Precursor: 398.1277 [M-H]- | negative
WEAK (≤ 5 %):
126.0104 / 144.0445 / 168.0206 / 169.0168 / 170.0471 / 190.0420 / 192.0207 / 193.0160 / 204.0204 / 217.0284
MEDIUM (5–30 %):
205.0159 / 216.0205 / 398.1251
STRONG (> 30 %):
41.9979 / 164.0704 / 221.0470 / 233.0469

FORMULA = C21H22ClN3O3
FRAGMENTS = 41.9979 CNO-
DIAGNOSTIC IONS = 41.9979 = cyanate
GROUPS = amide; lactam; aniline nitrogen; benzene ring; piperidine; aryl chloride
SMILES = O=C(c1ccc(OCC)cc1)N1CCC2(CC1)NC(=O)c1cccc(Cl)c1N2
NAME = 8'-CHLORO-1-(4-ETHOXYBENZOYL)-3',4'-DIHYDRO-1'H-SPIRO[PIPERIDINE-4,2'-QUINAZOLIN]-4'-ONE
INSTRUMENT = Orbitrap ID-X
COLLISION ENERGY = stepped or merged NCE 20/30/60
